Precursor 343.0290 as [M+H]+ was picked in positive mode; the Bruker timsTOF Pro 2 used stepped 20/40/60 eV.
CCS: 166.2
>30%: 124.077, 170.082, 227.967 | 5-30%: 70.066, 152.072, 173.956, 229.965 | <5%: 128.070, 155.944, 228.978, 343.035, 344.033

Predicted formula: C13H15BrN2O4. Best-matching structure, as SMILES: O=C(O)C1CCCN1C(=O)CCn1cc(Br)ccc1=O. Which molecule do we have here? 1-[3-(5-bromo-2-oxo-1,2-dihydropyridin-1-yl)propanoyl]pyrrolidine-2-carboxylic acid.
